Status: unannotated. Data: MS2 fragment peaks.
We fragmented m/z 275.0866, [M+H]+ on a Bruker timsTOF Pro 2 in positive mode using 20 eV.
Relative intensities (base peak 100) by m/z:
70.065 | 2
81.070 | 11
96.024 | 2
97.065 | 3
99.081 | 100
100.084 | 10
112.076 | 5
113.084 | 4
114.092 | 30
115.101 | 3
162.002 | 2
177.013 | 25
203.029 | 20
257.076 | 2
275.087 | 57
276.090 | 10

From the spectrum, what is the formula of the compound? C11H15FN2O3S
Identify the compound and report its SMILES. CC(NS(=O)(=O)c1cncc(F)c1)C1CCCO1
